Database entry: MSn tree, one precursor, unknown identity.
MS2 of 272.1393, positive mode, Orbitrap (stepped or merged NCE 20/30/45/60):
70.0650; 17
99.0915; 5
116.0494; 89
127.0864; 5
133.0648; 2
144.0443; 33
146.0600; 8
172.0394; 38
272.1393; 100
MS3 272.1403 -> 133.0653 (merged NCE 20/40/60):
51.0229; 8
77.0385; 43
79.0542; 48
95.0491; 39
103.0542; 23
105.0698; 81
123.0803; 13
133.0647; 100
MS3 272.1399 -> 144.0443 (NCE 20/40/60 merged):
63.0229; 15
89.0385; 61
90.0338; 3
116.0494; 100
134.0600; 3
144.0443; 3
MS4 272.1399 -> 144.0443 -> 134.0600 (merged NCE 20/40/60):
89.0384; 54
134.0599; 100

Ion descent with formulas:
C15H18N3O2+ -(C6H12N2O)-> C9H6NO+
Adduct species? [M+H]+. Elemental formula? C15H17N3O2. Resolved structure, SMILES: CN(C(=O)c1cc(=O)[nH]c2ccccc12)C1CCNC1.
